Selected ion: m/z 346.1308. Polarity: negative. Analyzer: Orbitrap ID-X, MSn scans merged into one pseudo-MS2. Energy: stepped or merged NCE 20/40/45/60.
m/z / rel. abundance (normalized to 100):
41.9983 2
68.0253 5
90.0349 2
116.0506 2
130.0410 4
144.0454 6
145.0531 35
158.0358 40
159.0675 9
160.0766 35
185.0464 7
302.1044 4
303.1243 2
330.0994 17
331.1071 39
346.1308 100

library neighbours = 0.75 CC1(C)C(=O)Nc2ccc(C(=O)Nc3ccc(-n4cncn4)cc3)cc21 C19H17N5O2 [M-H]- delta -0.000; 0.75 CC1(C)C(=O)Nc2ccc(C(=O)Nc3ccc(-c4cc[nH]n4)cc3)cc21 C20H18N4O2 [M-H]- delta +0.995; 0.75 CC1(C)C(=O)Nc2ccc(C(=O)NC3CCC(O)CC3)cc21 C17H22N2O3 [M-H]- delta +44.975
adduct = [M-H]-
formula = C19H17N5O2
fragments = 331.1071 C18H13N5O2-, 160.0766 C10H10NO-, 145.0531 C9H7NO-
neutral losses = CH3 (a methyl radical) to 331.1071
smiles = c1cc(-n2cnnc2)ccc1NC(=O)c1ccc2c(c1)C(C)(C)C(=O)N2
